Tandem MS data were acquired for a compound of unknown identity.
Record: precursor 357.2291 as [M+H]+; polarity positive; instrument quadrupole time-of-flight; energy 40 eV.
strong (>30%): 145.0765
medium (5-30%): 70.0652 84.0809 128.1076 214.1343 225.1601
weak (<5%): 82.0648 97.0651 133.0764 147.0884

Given [M+H]+, one obtains M = 357.2291 - 1.0073 = 356.2218 Da.
Formula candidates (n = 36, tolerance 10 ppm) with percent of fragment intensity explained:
C13H28N10S -0.2 ppm, 92%
C11H30FN8O2P +1.4 ppm, 99%
C20H28N4O2 +1.7 ppm, 100%
C13H25FN10O +6.0 ppm, 92%
C16H24N10 +9.2 ppm, 93%
Result: C20H28N4O2 (+1.7 ppm, RDBE 9). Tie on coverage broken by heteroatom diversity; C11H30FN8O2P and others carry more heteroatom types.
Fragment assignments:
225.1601 C12H21N2O2+, loss of C8H8N2
214.1343 C13H16N3+, loss of C7H13NO2
145.0765 C9H9N2+, loss of C11H20N2O2
128.1076 C7H14NO+, loss of C13H15N3O
70.0652 C4H8N+, loss of C16H21N3O2; pyrrolinium (proline/pyrrolidine immonium)
Bond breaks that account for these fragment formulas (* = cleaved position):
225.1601 *CN1CCCC1C(=O)NCC1CCOCC1
214.1343 *C1CCCN1Cc1nc2ccccc2n1C
145.0765 *Cc1nc2ccccc2n1C
70.0652 *C1CCCN1*
Match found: C20H28N4O2 / C1CCN(Cc2nc3ccccc3n2C)C1C(=O)NCC1CCOCC1
